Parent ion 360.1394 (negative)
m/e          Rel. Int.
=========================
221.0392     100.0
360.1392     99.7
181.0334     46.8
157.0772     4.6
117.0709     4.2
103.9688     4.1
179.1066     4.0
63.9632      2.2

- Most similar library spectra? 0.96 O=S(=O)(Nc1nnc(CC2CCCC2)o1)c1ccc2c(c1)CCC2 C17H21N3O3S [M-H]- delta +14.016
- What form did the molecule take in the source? [M-H]-
- Possible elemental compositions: C18H20F5NO (+0.5 ppm), C18H23N3O3S (+1.8 ppm), C15H21F6NO2 (-2.7 ppm), C15H22ClF2N5O (-3.9 ppm), C13H29FNO5PS (-5.9 ppm); 77 CHNOPSFCl formulas within 10 ppm
- Give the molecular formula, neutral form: C18H23N3O3S
- In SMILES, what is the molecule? O=S(=O)(Nc1nnc(CC2CCCCC2)o1)c1ccc2c(c1)CCC2
- Substance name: N-[5-(cyclohexylmethyl)-1,3,4-oxadiazol-2-yl]-2,3-dihydro-1H-indene-5-sulfonamide
- Which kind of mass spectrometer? Bruker timsTOF Pro 2
- Collision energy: 20/40/60 eV combined
- CCS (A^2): 190.9
